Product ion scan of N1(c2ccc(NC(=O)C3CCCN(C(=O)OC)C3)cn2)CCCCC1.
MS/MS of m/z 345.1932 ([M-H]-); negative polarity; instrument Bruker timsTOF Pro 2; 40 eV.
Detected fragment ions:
345.1936 (100), 283.1562 (2), 229.1100 (19), 176.1193 (81), 156.0669 (5), 134.0359 (3), 133.0643 (9), 124.0406 (87), 110.0615 (4), 107.0485 (3), 100.0396 (3), 99.0450 (2), 96.0087 (26)
